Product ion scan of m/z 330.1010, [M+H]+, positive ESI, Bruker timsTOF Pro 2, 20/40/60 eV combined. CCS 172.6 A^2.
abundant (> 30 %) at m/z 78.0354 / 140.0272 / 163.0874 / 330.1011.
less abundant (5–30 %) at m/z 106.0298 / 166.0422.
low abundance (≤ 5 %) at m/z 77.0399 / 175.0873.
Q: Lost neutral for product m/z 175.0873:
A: C7H6ClNO
Q: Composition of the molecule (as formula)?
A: C17H16ClN3O2
Q: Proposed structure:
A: CN(C(=O)c1ccccn1)C1CCN(c2ccccc2Cl)C1=O
